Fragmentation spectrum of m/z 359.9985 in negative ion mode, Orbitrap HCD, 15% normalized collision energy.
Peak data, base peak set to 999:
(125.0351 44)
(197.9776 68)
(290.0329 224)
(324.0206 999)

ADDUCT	[M+Cl]-
FORMULA	C13H12ClN3O3S
FRAGMENTS	324.0206 C13H11ClN3O3S-; 125.0351 C5H5N2O2-
GROUPS	amide, thioether, benzene ring, pyrimidine, aryl chloride
SMILES	O=C(CSCc1cc(=O)[nH]c(=O)[nH]1)Nc1ccc(Cl)cc1
NAME	N-(4-chlorophenyl)-2-{[(2,6-dioxo-1,2,3,6-tetrahydro-4-pyrimidinyl)methyl]sulfanyl}acetamide
